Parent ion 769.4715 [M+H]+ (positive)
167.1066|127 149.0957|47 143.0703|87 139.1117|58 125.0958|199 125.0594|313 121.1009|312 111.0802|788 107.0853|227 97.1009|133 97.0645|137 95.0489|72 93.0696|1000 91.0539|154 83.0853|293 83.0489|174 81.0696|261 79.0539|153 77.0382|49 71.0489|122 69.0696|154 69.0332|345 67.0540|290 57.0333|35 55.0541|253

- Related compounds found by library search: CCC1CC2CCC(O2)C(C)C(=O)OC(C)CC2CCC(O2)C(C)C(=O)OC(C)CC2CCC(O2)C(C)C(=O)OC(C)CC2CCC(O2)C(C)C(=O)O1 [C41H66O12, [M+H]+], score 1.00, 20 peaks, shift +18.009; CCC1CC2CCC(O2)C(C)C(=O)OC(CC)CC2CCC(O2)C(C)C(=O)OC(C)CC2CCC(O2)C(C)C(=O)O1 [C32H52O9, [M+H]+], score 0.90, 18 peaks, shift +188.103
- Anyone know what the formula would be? C41H68O13
- To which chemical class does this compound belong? Organic acids and derivatives > Carboxylic acids and derivatives > Tetracarboxylic acids and derivatives
- Can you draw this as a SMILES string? CCC(O)CC1CCC(C(C)C(=O)OC(C)CC2CCC(C(C)C(=O)OC(C)CC3CCC(C(C)C(=O)OC(C)CC4CCC(C(C)C(=O)O)O4)O3)O2)O1
- Which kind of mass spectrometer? Orbitrap ID-X
- Which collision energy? 60% (normalized)
